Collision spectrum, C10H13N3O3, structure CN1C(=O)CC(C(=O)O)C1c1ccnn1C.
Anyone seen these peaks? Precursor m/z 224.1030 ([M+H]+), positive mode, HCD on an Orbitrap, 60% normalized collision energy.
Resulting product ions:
m [5 to 30%]: 42.0336 [C2H4N+]; 56.0492 [C3H6N+]; 80.0490 [C5H6N+]; 94.0647; 119.0599 [C7H7N2+]; 121.0755 [C7H9N2+]. s [over 30%]: 70.0647 [C4H8N+]; 83.0599 [C4H7N2+].
